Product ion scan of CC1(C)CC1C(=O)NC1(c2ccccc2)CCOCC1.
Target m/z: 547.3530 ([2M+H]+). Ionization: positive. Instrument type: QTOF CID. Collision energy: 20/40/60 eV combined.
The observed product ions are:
MZ 105.070 INT 9 | MZ 114.092 INT 78 | MZ 115.053 INT 10 | MZ 148.087 INT 12 | MZ 151.075 INT 8 | MZ 161.097 INT 9 | MZ 194.151 INT 24 | MZ 274.180 INT 100
Ion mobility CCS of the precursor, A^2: 241.8
